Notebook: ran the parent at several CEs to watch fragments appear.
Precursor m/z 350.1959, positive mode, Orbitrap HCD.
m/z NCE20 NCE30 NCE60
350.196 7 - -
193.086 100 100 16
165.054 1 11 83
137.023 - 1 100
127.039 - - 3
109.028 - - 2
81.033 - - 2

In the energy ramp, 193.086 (C11H13O3+) starts as the base peak and 137.023 (C7H5O3+) ends as it.
- PRECURSOR_TYPE: [M+H]+
- Assign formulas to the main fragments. 193.086 C11H13O3+; 165.054 C9H9O3+; 137.023 C7H5O3+
- Deduce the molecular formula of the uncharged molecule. C19H27NO5
- SMILES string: CCOC(=O)C1CCCN(C(=O)c2ccc(OCC)c(OCC)c2)C1
